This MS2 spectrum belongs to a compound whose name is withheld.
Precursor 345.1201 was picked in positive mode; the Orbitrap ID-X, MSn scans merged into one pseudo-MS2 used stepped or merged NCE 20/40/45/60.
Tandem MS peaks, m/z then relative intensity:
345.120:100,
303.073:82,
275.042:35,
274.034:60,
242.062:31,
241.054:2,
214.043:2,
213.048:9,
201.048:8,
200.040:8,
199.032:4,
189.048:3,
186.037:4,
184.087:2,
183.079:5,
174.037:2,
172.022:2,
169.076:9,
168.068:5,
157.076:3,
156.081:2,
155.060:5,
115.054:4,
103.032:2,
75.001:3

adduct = [M+H]+
formula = C17H20N4S2
groups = thioether; benzene ring; thiophene
smiles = c1cccc(-c2cc(-c3nnc(SC(C)C)n3CC)c(N)s2)c1
